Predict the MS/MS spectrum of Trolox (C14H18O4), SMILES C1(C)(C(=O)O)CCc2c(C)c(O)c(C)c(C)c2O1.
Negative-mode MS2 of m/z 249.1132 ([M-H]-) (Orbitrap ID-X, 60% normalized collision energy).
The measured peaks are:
44.9978: 452 CHO2-
85.0290: 608 C4H5O2-
149.0603: 364 C9H9O2-
163.0761: 1000 C10H11O2-
175.0761: 224 C11H11O2-
176.0835: 415 C11H12O2-
190.0997: 182 C12H14O2-
204.1146: 178 C13H16O2-
